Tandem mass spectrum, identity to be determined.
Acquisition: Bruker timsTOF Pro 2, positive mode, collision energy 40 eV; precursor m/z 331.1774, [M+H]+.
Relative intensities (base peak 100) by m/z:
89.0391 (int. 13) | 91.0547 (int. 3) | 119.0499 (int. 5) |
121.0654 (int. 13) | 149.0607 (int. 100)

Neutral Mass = 330.1692
Formula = C17H22N4O3
Rdbe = 9
Smiles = COCc1cccc(C(=O)N2CC(OC)CC2c2nncn2C)c1
